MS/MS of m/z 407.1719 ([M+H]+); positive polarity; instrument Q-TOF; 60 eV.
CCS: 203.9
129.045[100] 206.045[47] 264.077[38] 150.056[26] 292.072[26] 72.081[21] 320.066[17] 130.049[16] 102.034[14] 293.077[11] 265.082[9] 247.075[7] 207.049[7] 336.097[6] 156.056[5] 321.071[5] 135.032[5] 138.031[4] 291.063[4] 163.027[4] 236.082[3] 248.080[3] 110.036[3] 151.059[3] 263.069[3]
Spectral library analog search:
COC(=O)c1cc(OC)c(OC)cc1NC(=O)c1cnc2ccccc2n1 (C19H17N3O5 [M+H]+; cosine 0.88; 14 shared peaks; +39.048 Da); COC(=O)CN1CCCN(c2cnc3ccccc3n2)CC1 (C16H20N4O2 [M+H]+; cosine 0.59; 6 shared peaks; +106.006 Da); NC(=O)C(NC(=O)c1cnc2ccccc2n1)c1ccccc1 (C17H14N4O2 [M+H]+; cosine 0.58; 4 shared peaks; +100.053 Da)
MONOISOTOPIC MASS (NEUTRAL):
406.1641
Possible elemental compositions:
C22H22N4O4 (+1.3 ppm), C16H24F2N4O6 (-4.4 ppm), C21H33Cl2FS (-4.4 ppm), C15H30F3N2O3PS (-5.1 ppm); 145 CHNOPSFCl formulas within 10 ppm
Candidate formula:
C22H22N4O4
Assign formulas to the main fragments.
320.066 C17H10N3O4+; 292.072 C16H10N3O3+; 264.077 C15H10N3O2+; 206.045 C10H8NO4+; 150.056 C8H8NO2+; 129.045 C8H5N2+; 102.034 C7H4N+; 72.081 C4H10N+
What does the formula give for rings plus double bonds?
14
Q: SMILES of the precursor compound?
COc1cc(NC(=O)c2cnc3ccccc3n2)c(C(=O)N2CCCC2)cc1OC
